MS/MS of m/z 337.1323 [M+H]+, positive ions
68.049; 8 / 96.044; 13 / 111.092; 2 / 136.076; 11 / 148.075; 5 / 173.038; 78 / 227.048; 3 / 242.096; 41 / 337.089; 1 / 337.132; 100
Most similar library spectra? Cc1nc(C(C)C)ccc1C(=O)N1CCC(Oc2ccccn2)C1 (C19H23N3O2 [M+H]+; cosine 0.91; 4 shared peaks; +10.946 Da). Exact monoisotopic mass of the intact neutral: 336.1256. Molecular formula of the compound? C15H20N4O3S. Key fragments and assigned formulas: 242.096 C10H16N3O2S+; 173.038 C6H9N2O2S+; 96.044 C5H6NO+. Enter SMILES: Cc1nn(C)c(C)c1S(=O)(=O)N1CCC(Oc2ccccn2)C1. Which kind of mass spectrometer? Orbitrap ID-X. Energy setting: NCE 20.
